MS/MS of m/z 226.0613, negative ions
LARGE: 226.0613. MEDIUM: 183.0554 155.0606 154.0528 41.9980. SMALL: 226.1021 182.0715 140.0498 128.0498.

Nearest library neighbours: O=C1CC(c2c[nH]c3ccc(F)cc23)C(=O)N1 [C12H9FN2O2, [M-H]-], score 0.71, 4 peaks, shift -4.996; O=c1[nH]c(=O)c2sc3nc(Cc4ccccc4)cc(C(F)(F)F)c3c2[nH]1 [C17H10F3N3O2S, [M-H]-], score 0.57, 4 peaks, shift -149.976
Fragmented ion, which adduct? [M-H]-
Elemental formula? C12H9N3O2
Diagnostic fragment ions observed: 41.9980 = cyanate
Translate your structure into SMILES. C1=Nc2ccccc2C1=Cc1[nH]c(=O)[nH]c1O
Instrument: Orbitrap ID-X
Energy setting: stepped or merged NCE 20/45/60
